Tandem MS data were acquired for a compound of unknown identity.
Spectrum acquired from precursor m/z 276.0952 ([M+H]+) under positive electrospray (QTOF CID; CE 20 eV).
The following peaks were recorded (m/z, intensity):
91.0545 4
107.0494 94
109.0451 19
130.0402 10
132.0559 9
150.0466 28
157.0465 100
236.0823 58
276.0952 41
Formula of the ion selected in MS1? C14H12F2N3O+. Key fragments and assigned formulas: 236.0823 C14H10N3O+, 157.0465 C8H7F2O+, 107.0494 C7H7O+. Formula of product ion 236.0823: C14H10N3O+. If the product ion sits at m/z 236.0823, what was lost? F2H2. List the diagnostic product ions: 91.0545 = benzyl/tropylium. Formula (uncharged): C14H11F2N3O. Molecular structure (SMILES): N#Cc1ccc(NCc2ccccc2OC(F)F)nc1.
